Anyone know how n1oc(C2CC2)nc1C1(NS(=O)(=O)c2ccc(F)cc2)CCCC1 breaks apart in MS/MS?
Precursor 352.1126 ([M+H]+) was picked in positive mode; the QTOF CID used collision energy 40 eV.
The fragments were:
67.056 | 0.031 C5H7+; 69.035 | 0.042; 95.030 | 0.687 C6H4F+; 109.077 | 0.904; 123.036 | 0.097; 158.992 | 0.729 C6H4FO2S+;
177.103 | 1.000; 242.066 | 0.172 C11H13FNO2S+
